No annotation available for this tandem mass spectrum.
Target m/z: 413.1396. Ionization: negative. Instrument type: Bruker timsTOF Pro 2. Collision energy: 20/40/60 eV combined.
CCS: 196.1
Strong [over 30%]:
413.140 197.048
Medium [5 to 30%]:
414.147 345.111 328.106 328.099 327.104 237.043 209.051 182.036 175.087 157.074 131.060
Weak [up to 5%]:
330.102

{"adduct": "[M-H]-", "formula": "C21H23ClN4O3", "groups": "amide, lactam, aniline nitrogen, benzene ring, aryl chloride", "smiles": "CCNC(=O)c1ccc(Cl)cc1NCC(=O)N1c2ccccc2NC(=O)CC1C"}
